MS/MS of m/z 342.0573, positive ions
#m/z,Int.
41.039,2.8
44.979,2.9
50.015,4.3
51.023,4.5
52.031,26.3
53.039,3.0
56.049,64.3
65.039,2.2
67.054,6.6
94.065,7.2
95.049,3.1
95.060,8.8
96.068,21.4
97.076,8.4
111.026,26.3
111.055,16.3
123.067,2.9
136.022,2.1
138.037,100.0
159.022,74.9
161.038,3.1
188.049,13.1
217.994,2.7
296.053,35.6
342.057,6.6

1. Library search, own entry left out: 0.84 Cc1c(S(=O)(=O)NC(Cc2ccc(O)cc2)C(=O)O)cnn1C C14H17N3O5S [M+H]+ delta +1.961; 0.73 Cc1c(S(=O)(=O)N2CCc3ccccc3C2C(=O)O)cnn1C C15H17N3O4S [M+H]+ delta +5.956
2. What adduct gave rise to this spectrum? [M+H]+
3. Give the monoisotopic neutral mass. 341.0504
4. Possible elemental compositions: C13H15N3O4S2 (-1.1 ppm), C8H18F2NO7PS (-2.8 ppm), C13H9F6NO3 (+4.0 ppm), C11H6F3N7O3 (+4.7 ppm); 51 CHNOPSFCl formulas within 5 ppm
5. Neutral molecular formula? C13H15N3O4S2
6. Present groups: carboxylic acid, sulfonamide, thiophene, pyrazole
7. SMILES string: c1nn(C)c(C)c1S(=O)(=O)N1CCc2sccc2C1C(=O)O
8. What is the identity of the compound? 5-[(1,5-dimethyl-1H-pyrazol-4-yl)sulfonyl]-4H,5H,6H,7H-thieno[3,2-c]pyridine-4-carboxylic acid
9. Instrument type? Orbitrap ID-X, MSn scans merged into one pseudo-MS2
10. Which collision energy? merged NCE 20/30/40/60
